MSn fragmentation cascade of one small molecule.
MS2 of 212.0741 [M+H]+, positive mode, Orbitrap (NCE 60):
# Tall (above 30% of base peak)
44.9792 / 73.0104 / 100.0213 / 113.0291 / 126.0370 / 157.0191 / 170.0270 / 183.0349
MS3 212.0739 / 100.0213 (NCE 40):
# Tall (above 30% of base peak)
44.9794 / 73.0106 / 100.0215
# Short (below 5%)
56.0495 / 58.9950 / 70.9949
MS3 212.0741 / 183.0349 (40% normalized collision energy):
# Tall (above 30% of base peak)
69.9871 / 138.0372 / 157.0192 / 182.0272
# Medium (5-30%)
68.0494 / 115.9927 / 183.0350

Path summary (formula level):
C10H14NO2S+, minus C6H8O2 gives C4H6NS+
C10H14NO2S+, minus C2H5 gives C8H9NO2S+
Composition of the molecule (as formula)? C10H13NO2S
Enter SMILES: Cc1nc(C2CCCC2)sc1C(=O)O
Which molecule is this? 2-cyclopentyl-4-methyl-1,3-thiazole-5-carboxylic acid
